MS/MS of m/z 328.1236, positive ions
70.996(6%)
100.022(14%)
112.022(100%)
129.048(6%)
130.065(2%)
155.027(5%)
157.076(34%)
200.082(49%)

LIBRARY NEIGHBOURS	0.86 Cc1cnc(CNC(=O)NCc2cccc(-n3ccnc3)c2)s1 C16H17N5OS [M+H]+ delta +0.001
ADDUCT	[M+H]+
CANDIDATE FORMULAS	C13H15F6N3 (-2.1 ppm), C16H23ClNO2P (+2.5 ppm), C16H17N5OS (+2.9 ppm), C18H15F2N3O (-6.1 ppm), C10H20Cl2FN7 (+6.7 ppm); 50 CHNOPSFCl formulas within 10 ppm
FORMULA	C16H17N5OS
SMILES	Cc1ncc(CNC(=O)NCc2cccc(-n3cccn3)c2)s1
INSTRUMENT	Bruker timsTOF Pro 2
COLLISION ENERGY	40 eV
CCS	167.3
